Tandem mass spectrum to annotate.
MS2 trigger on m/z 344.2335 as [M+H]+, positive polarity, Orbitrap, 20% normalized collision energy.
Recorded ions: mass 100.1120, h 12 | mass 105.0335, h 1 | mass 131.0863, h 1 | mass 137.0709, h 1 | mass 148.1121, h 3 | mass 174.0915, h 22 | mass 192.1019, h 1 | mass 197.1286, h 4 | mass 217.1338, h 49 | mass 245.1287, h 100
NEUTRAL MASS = 343.2260
PRECURSOR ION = C20H30N3O2+
FRAGMENTS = 245.1287 C14H17N2O2+; 217.1338 C13H17N2O+; 197.1286 C10H17N2O2+; 174.0915 C11H12NO+; 100.1120 C6H14N+
FORMULA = C20H29N3O2
RDBE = 8
GROUPS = amide; urea; benzene ring; piperidine; pyrrolidine
SMILES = CC1CCCCN1C(=O)C(C)NC(=O)N1CCCC1c1ccccc1
